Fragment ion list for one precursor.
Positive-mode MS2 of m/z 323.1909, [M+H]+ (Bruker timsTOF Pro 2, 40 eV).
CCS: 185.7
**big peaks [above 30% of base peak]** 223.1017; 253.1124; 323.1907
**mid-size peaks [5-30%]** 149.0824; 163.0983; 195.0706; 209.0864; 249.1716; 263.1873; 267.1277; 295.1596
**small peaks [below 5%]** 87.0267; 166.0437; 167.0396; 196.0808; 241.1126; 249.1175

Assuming [M+H]+, what neutral mass results? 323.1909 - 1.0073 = 322.1836 Da.
Formula: C16H26N4OS, +2.8 ppm, RDBE 6 (one of 24 candidates at 10 ppm).
Interpretation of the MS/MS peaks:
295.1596 C14H23N4OS+, loss of ethylene (C2H4)
263.1873 C14H23N4O+, loss of C2H4S
253.1124 C11H17N4OS+, loss of C5H10
249.1716 C13H21N4O+, loss of C3H6S
223.1017 C10H15N4S+, loss of C6H12O
What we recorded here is 2-tert-butyl-4-[6-(thiomorpholin-4-yl)pyrimidin-4-yl]morpholine, with formula C16H26N4OS and SMILES CC(C)(C)C1CN(c2cc(N3CCSCC3)ncn2)CCO1.
Any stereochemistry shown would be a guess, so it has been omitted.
